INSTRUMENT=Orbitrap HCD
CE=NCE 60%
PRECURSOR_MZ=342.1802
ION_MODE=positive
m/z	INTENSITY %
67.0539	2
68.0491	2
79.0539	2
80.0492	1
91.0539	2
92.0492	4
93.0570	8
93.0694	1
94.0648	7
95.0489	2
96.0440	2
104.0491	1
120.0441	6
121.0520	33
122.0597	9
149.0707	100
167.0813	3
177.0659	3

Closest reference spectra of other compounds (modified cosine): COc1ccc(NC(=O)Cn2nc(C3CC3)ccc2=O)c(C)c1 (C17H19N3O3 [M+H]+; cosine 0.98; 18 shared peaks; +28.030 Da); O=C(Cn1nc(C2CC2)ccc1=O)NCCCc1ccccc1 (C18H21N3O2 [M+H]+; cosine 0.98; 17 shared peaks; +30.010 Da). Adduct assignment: [M+H]+. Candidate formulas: C16H27ClF3NO (-1.2 ppm), C12H20FN9O2 (+1.5 ppm), C19H23N3O3 (-3.0 ppm), C13H28ClN3O5 (+3.4 ppm); 20 CHNOPSFCl formulas within 5 ppm. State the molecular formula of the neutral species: C19H23N3O3. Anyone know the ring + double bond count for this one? 10. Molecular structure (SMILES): N(CCOc1cc(C)cc(C)c1)C(=O)Cn1nc(C2CC2)ccc1=O.
